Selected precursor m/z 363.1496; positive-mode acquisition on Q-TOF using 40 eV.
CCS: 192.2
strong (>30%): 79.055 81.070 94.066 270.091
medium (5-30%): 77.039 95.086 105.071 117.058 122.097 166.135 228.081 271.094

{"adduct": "[M+H]+", "fragments": "270.091 C11H16N3O3S+, 94.066 C6H8N+, 79.055 C6H7+", "diagnostic_ions": "77.039 = phenyl", "formula": "C17H22N4O3S", "rdbe": "9", "smiles": "n1c(CCC2CCCC2)n[nH]c1S(=O)(=O)CC(=O)Nc1ccccc1"}
